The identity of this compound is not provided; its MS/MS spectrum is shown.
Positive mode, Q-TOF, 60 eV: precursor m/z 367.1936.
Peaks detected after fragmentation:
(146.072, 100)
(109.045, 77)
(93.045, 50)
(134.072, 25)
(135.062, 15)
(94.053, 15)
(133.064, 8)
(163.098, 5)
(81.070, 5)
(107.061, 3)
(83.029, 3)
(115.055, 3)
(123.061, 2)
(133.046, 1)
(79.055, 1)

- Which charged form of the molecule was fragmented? [M+H]+
- Give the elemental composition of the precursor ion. C21H24FN4O+
- Give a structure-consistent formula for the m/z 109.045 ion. C7H6F+
- Which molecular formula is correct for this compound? C21H23FN4O
- DBE: 12
- Compound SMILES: O=C(NCCc1nnc2ccccn12)C1(c2cccc(F)c2)CCCCC1
